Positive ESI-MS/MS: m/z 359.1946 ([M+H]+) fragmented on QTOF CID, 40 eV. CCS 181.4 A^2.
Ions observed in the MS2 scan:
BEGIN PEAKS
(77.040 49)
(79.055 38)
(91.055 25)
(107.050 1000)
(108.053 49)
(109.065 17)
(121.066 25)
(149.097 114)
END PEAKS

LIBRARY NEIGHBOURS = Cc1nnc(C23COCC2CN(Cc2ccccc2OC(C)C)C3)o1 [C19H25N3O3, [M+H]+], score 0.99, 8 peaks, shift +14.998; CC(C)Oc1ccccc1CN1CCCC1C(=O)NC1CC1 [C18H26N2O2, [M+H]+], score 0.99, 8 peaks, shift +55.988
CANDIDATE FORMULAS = C18H25F3N2O2 (+1.4 ppm), C23H28ClF (+2.7 ppm), C11H22F4N8O (+5.7 ppm); 54 CHNOPSFCl formulas within 10 ppm
FORMULA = C18H25F3N2O2
SMILES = c1ccc(CNC2CCC(C(F)(F)F)N(C(C)=O)C2)c(OC(C)C)c1
